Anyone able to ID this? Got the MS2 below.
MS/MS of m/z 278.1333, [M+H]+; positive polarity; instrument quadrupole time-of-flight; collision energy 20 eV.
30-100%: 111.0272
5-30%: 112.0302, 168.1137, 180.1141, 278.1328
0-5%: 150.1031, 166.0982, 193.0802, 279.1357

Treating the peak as [M+H]+ leaves a neutral of 278.1333 - 1.0073 = 277.1260 Da.
Taking C14H19N3OS from the 20 candidates at 10 ppm (+4.1 ppm error, RDBE 7).
My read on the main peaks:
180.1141 C9H14N3O+, loss of C5H6S
168.1137 C8H14N3O+, loss of C6H6S
111.0272 C6H7S+, loss of C8H13N3O
Pretty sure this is (2S,3S)-2-(1-methyl-1H-imidazol-2-yl)-N-[(3-methylthiophen-2-yl)methyl]oxolan-3-amine, C14H19N3OS, SMILES c1cn(C)c(C2OCCC2NCc2sccc2C)n1.
